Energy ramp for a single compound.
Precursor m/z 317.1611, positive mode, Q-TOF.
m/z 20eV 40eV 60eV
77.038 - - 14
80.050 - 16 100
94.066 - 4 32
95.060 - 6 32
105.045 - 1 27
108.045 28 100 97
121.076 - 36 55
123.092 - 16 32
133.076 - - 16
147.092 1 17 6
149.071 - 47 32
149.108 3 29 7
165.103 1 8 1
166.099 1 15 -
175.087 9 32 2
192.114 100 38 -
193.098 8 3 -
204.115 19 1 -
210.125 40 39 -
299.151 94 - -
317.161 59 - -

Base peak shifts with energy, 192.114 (C10H14N3O+) first, then 80.050 (C5H6N+) at the top of the ramp.
- Adduct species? [M+H]+
- Elemental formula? C16H20N4O3
- Annotation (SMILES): CC1Cc2c(nn(C)c2C(=O)NCc2ccc(O)nc2)C(C)O1
